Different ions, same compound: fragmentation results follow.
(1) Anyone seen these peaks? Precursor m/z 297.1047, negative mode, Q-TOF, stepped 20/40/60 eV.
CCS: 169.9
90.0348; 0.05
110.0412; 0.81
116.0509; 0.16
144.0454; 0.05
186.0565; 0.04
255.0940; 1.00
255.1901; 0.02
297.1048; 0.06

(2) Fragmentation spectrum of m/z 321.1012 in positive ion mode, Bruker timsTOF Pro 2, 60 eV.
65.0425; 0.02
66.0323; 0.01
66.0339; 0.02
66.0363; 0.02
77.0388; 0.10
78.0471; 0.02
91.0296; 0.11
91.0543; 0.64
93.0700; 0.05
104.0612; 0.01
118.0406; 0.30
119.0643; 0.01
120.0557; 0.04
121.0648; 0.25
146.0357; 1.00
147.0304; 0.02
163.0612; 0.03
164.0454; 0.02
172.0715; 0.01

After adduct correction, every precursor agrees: 298.1120 from 297.1047 as [M-H]-; 298.1120 from 321.1012 as [M+Na]+.
{"formula": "C17H15FN2O2", "fragments": "from the [M+Na]+ precursor, 146.0357 C7H6FNNa+, 118.0406 C8H6O+, 93.0700 C7H9+, 91.0543 C7H7+, 77.0388 C6H5+", "name": "1-acetyl-N-(4-fluorophenyl)-2,3-dihydro-1H-indole-2-carboxamide", "smiles": "CC(=O)N1c2ccccc2CC1C(=O)Nc1ccc(F)cc1"}
